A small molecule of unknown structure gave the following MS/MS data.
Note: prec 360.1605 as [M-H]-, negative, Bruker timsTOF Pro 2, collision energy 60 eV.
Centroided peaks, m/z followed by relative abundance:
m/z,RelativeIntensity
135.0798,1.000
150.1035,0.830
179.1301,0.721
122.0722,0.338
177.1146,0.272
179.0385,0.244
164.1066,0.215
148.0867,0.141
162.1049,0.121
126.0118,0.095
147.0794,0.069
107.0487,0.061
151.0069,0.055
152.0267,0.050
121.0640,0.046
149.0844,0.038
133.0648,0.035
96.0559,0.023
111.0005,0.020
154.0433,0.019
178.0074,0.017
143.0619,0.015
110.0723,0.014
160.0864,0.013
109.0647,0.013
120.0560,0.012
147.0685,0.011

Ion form [M-H]-; neutral M computed as 360.1605 + 1.0073 = 361.1678.
Elemental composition C18H24ClN5O (+2.3 ppm, RDBE 9), picked from 62 formulas within 10 ppm.
Key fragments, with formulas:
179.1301 C9H15N4-, loss of C9H8ClNO
179.0385 C9H8ClN2-, loss of C9H15N3O
177.1146 C9H13N4-, loss of C9H10ClNO
150.1035 C8H12N3-, loss of C10H11ClN2O
148.0867 C8H10N3-, loss of C10H13ClN2O
126.0118 C6H5ClN-, loss of C12H18N4O
122.0722 C6H8N3-, loss of C12H15ClN2O
Possible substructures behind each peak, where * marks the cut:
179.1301 *N1CCC(c2n[nH]c(CC)n2)CC1
177.1146 *N1CCC(c2n[nH]c(CC)n2)CC1
126.0118 *Nc1ccc(Cl)cc1*
The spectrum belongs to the C18H24ClN5O compound CCNc1ccc(Cl)cc1C(=O)N1CCC(c2n[nH]c(CC)n2)CC1.
